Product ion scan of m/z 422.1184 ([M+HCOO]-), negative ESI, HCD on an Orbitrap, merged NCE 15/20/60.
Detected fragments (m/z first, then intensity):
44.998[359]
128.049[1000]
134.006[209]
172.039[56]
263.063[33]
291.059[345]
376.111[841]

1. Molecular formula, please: C21H19N3O2S
2. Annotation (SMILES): CC(C)NC(=O)Cn1cc(C(=O)c2cc3cccnc3s2)c2ccccc21
